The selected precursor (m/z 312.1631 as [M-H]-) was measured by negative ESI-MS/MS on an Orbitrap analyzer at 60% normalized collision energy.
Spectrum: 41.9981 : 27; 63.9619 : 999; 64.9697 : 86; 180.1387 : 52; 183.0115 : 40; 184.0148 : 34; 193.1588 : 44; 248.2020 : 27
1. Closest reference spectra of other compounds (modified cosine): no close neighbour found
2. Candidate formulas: C10H28N5O2PS (+0.8 ppm), C16H27NO3S (-2.5 ppm), C16H24FNO4 (+4.6 ppm); 10 CHNOPSFCl formulas within 5 ppm
3. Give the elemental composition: C16H27NO3S
4. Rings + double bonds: 4
5. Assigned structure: C1CC(NC(=O)C2CCC3CCCCC3C2)CCS1(=O)=O
